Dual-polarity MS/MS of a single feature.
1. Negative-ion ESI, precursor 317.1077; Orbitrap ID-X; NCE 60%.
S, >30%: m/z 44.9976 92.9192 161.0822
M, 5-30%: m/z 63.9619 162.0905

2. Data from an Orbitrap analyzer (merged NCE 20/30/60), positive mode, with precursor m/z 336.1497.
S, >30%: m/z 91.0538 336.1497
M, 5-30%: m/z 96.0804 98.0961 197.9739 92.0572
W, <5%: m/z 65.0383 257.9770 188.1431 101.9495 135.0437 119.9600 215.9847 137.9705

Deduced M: 318.1150 from 317.1077 as [M-H]-; 318.1159 from 336.1497 as [M+NH4]+.
Which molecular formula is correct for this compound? C15H18N4O2S. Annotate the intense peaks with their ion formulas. from the [M-H]- precursor, 162.0905 C8H10N4-; 63.9619 O2S-. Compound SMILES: O=S(=O)(Cc1ccccc1)Nc1cnc(N2CCCC2)nc1.
